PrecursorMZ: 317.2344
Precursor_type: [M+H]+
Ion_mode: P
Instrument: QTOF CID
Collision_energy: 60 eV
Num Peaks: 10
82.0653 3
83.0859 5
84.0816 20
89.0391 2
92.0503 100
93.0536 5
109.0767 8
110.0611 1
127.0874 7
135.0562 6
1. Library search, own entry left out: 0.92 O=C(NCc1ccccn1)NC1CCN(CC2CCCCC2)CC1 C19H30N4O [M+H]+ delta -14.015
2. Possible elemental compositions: C15H29FN4O2 (-1.0 ppm), C18H28N4O (+2.6 ppm), C8H26F2N10O (+3.8 ppm); 10 CHNOPSFCl formulas within 10 ppm
3. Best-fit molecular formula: C18H28N4O
4. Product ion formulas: 135.0562 C7H7N2O+; 127.0874 C6H11N2O+; 109.0767 C6H9N2+; 92.0503 C6H6N+; 84.0816 C5H10N+
5. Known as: 1-(1-cyclohexylpiperidin-4-yl)-3-[(pyridin-2-yl)methyl]urea
6. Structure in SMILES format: O=C(NCc1ccccn1)NC1CCN(C2CCCCC2)CC1
